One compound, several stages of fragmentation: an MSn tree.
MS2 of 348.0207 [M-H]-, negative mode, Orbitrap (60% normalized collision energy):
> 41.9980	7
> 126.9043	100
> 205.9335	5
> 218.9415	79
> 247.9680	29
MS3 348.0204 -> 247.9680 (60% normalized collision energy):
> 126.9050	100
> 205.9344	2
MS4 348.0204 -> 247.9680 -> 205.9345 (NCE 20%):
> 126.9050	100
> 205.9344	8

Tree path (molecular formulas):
C11H15IN3O2- -(C5H8O2)-> C6H7IN3- -(C2H4N)-> C4H3IN2-
formula	C11H16IN3O2
smiles	CC(C)(C)OC(=O)N1CCc2nc(I)[nH]c2C1
